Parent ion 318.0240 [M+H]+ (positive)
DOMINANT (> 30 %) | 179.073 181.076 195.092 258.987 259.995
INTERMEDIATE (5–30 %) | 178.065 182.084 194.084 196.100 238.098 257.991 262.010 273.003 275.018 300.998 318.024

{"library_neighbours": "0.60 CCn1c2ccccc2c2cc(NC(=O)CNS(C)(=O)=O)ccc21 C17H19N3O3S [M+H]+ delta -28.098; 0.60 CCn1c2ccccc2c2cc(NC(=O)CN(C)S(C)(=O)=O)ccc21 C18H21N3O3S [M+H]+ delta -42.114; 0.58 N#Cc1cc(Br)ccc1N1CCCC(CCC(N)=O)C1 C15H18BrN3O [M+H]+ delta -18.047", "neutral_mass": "317.0164", "formula": "C14H12BrN3O", "fragments": "275.018 C13H12BrN2+; 262.010 C12H11BrN2+; 259.995 C12H9BrN2+; 258.987 C12H8BrN2+; 195.092 C13H11N2+; 181.076 C12H9N2+; 179.073 C13H9N+; 178.065 C13H8N+", "neutral_losses": "CHNO (isocyanic acid) to 275.018", "smiles": "c1(-c2ccc3c(c2)CCNC3=O)cc(Br)cnc1N", "instrument": "Orbitrap ID-X", "collision_energy": "NCE 60%"}
